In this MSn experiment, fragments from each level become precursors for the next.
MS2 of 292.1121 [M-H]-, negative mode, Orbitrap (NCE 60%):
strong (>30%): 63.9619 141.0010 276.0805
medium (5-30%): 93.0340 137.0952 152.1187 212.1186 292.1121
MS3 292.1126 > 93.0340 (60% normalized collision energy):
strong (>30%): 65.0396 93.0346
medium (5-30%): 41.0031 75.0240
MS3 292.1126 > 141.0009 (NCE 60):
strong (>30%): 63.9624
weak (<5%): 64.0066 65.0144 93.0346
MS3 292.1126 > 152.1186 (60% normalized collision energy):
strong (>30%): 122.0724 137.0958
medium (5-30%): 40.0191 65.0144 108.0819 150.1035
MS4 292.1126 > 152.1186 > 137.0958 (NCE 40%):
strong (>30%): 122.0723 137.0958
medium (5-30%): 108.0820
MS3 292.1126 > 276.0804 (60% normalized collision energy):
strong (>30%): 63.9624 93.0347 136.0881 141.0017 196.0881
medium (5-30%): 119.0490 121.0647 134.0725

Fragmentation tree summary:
C14H18N3O2S- -(C8H13N3)-> C6H5O2S-
C14H18N3O2S- -(C6H4O2S)-> C8H14N3- -(CH3)-> C7H11N3-
C14H18N3O2S- -(CH4)-> C13H14N3O2S-
Formula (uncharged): C14H19N3O2S
Give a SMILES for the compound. Cn1nc(C(C)(C)C)cc1NS(=O)(=O)c1ccccc1
